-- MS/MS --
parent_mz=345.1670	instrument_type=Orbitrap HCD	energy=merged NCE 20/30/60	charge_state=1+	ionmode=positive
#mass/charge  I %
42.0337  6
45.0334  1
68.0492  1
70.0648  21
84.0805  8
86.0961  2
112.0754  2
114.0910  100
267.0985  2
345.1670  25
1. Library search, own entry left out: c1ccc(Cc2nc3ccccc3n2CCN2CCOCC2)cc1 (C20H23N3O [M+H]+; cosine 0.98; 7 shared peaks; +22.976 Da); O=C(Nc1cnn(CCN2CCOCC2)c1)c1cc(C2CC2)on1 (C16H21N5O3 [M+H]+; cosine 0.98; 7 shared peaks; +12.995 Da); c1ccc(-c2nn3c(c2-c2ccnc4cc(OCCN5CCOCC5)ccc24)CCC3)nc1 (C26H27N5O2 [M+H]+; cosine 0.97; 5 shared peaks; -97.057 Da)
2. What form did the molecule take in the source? [M+H]+
3. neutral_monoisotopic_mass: 344.1597
4. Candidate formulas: C16H20N6O3 (+0.1 ppm), C13H24ClF3N4O (+1.9 ppm), C13H21FN6O4 (-3.2 ppm), C15H24F4O4 (-3.9 ppm), C15H24N2O7 (+4.0 ppm); 30 CHNOPSFCl formulas within 5 ppm
5. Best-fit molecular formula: C16H20N6O3
6. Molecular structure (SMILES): NC(=O)c1ccc(C(=O)Nc2cnn(CCN3CCOCC3)c2)nc1
